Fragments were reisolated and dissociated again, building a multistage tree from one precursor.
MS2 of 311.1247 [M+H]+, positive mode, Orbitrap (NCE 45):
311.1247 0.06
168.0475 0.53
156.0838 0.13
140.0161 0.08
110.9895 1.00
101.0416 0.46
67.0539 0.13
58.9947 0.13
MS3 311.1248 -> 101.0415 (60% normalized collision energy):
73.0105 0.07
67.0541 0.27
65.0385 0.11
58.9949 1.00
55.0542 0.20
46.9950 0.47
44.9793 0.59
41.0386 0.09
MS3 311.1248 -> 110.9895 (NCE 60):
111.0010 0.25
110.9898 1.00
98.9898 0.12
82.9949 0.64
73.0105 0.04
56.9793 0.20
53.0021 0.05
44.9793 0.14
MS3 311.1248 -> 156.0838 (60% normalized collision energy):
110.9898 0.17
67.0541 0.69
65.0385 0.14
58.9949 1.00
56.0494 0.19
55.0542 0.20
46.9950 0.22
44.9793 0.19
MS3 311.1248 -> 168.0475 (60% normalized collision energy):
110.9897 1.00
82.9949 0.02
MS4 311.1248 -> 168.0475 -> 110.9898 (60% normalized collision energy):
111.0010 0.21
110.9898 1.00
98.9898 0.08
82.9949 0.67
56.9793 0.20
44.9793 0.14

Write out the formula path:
C15H23N2OS2+ -(C10H14N2OS)-> C5H9S+
C15H23N2OS2+ -(C10H20N2S)-> C5H3OS+
C15H23N2OS2+ -(C7H9NOS)-> C8H14NS+
C15H23N2OS2+ -(C7H13NS)-> C8H10NOS+ -(C3H7N)-> C5H3OS+
Formula: C15H22N2OS2
Smiles: O=C(c1cccs1)N1CCCN(C2CCSCC2)CC1
